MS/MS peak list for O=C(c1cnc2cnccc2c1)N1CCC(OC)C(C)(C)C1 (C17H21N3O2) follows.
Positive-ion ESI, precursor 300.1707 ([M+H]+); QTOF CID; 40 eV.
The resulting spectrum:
<peaks>
131.0612  1000,
159.0560  852,
300.1715  677,
130.0531  181,
158.0845  136,
84.0819  102,
110.0972  50,
174.0668  43,
268.1453  42,
142.1235  42,
145.0766  30,
129.0453  29
</peaks>
Collision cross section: 179.2
